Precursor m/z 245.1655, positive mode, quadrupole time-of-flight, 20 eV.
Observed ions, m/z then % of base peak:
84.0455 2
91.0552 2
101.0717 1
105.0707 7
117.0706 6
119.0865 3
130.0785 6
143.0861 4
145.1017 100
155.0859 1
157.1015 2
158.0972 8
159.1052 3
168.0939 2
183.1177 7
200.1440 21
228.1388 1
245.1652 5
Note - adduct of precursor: [M+H]+. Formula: C15H20N2O. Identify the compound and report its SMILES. Cc1ccc(C2CC(NC3(C(N)=O)CC3)C2)cc1.
